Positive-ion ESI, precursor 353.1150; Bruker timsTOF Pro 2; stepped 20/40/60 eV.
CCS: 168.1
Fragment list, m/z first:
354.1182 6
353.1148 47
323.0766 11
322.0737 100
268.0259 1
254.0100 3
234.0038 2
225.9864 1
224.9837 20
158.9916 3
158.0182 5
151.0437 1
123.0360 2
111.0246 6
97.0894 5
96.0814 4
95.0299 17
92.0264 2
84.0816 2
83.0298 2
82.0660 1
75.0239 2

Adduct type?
[M+H]+
Anyone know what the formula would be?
C14H19F3N2O3S
Note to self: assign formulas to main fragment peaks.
322.0737 C13H15F3NO3S+, 224.9837 C7H4F3O3S+, 97.0894 C6H11N+
In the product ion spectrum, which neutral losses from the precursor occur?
CH5N (methylamine) to 322.0737
Annotated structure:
CNCC1CCN(S(=O)(=O)c2ccccc2OC(F)(F)F)CC1
